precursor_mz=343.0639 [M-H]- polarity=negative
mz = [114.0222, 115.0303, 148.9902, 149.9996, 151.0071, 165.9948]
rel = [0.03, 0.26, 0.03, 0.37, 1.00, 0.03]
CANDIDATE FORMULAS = C13H17ClN4O3S (+0.5 ppm), C17H14FN2O3P (-4.2 ppm), C10H12F4N4O5 (-9.3 ppm); 115 CHNOPSFCl formulas within 10 ppm
FORMULA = C13H17ClN4O3S
RDBE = 7
SMILES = CN1CCC(O)(CNS(=O)(=O)c2c[nH]c3ncc(Cl)cc23)C1
NAME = 5-chloro-N-[(3-hydroxy-1-methylpyrrolidin-3-yl)methyl]-1H-pyrrolo[2,3-b]pyridine-3-sulfonamide
INSTRUMENT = Bruker timsTOF Pro 2
COLLISION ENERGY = 60 eV
CCS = 175.3
